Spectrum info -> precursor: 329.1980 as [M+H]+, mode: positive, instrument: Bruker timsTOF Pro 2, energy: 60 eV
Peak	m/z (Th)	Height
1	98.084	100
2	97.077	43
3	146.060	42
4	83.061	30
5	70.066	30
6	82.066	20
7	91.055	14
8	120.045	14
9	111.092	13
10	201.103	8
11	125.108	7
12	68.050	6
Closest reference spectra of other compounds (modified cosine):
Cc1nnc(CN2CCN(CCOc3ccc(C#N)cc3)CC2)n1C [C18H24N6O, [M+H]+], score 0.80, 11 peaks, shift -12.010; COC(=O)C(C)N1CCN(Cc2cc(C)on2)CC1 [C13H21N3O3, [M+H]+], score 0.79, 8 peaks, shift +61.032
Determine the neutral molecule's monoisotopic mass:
328.1899
Neutral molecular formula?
C18H24N4O2
2D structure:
N#Cc1ccccc1OCCN1CCN(CC(=O)NC2CC2)CC1
Putative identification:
2-{4-[2-(2-cyanophenoxy)ethyl]piperazin-1-yl}-N-cyclopropylacetamide
